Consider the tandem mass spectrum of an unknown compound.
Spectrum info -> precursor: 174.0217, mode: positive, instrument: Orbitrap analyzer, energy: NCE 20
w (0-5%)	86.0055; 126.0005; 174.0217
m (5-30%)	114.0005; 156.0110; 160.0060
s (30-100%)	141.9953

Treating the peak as [M+H]+ leaves a neutral of 174.0217 - 1.0073 = 173.0144 Da.
Q: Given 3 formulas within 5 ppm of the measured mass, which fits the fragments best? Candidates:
C4H9F2NS2 -0.1 ppm, 5%
C6H7NO3S -1.4 ppm, 100%
C4HF2N5O -2.8 ppm, 10%
With C6H7NO3S, the peak at m/z 141.9953 becomes C5H4NO2S+; with C4HF2N5O it stays unassigned.
With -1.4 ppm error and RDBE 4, C6H7NO3S fits the fragments better than the alternatives.
Explaining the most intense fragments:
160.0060 C5H6NO3S+, loss of CH2
156.0110 C6H6NO2S+, loss of water (H2O)
141.9953 C5H4NO2S+, loss of methanol (CH4O)
114.0005 C4H4NOS+, loss of C2H4O2
Fragment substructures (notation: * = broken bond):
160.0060 *OCc1ncsc1C(=O)O
156.0110 *C(=O)c1scnc1COC
141.9953 *Cc1ncsc1C(=O)O
114.0005 *OCc1ncsc1*
All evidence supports C6H7NO3S with the connectivity COCc1ncsc1C(=O)O.
